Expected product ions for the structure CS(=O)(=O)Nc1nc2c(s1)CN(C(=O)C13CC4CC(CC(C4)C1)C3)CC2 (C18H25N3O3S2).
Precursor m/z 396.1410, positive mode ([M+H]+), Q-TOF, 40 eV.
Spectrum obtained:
strong (>30%): 317.1553 135.1176
medium (5-30%): 396.1401 217.0102 182.0390 180.1397 154.0441 139.0332 138.0252 126.0256
CCS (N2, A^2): 201.1
